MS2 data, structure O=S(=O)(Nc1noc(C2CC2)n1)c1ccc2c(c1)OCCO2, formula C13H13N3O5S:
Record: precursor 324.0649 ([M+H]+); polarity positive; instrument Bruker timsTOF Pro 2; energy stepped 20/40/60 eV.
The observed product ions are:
107.0133 -> I=610 "C6H3O2+"
135.0446 -> I=570 "C8H7O2+"
151.0396 -> I=97
163.0506 -> I=73
164.0462 -> I=168
177.0663 -> I=64
192.0773 -> I=999
199.0065 -> I=171 "C8H7O4S+"
256.0395 -> I=58 "C9H10N3O4S+"
324.0658 -> I=330 "C13H14N3O5S+"
